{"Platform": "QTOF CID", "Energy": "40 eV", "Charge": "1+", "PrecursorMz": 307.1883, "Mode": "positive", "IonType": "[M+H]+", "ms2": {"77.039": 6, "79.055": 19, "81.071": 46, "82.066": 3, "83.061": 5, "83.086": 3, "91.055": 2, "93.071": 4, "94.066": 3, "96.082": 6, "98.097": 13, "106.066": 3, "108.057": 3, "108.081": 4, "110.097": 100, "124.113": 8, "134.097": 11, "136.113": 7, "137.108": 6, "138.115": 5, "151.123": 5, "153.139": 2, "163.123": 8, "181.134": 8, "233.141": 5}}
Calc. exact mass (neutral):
306.1804
Suggest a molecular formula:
C14H22N6O2
Determine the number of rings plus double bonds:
7
Substructures:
alcohol, secondary amine
Connectivity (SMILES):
CCc1noc(CNC2CCCCC2n2cc(CO)nn2)n1
